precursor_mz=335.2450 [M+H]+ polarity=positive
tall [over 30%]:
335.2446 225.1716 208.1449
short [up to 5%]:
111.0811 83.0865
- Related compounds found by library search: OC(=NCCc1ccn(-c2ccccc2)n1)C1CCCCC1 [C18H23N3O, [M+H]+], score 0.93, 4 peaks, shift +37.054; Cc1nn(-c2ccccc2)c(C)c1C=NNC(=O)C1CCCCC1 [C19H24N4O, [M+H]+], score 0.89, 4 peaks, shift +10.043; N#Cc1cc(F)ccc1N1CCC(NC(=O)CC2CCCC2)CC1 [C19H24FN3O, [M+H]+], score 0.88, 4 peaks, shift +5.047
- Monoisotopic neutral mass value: 334.2369
- Which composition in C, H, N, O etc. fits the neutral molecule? C18H30N4O2
- Best-matching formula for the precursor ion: C18H31N4O2+
- Peak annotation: 225.1716 C11H21N4O+; 208.1449 C11H18N3O+; 83.0865 C6H11+
- Number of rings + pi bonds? 6
- Proposed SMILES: CC(C)(C)c1nc(N2CCC(NC(=O)CC3CCCC3)CC2)no1
- Which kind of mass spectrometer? Bruker timsTOF Pro 2
- Which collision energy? 20 eV
- Collision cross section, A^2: 189.6
